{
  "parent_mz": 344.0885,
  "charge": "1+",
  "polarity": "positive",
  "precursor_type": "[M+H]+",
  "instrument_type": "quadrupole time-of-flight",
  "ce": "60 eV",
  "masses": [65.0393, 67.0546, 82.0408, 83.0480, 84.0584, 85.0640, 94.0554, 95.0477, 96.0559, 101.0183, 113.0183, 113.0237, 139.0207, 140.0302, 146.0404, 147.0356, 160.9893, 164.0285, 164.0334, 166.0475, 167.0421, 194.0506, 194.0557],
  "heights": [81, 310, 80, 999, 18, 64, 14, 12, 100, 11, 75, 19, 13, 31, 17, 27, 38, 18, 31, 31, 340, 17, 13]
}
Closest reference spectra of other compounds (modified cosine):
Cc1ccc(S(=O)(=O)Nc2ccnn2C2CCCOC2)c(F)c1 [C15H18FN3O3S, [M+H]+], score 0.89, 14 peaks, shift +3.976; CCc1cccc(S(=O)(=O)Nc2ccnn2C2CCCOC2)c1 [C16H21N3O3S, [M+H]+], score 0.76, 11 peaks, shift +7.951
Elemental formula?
C14H15F2N3O3S
Identify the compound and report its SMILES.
O=S(=O)(Nc1ccnn1C1CCCOC1)c1cc(F)cc(F)c1
